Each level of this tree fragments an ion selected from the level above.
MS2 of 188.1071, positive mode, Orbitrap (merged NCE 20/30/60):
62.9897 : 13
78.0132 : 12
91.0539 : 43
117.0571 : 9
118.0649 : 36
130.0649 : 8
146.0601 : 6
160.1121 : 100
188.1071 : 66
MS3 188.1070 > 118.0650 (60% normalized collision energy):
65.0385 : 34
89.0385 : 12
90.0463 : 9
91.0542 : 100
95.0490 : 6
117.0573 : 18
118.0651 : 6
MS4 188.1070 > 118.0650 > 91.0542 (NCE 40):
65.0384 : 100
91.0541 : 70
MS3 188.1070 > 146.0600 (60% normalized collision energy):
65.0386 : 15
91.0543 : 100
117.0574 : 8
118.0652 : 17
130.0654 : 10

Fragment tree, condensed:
C12H14NO+ -(C4H6O)-> C8H8N+ -(CHN)-> C7H7+
C12H14NO+ -(C3H6)-> C9H8NO+
{"adduct": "[M+H-H2O]+", "formula": "C12H15NO2", "smiles": "O=C(O)Cc1ccccc1N1CCCC1", "name": "2-[2-(pyrrolidin-1-yl)phenyl]acetic acid"}
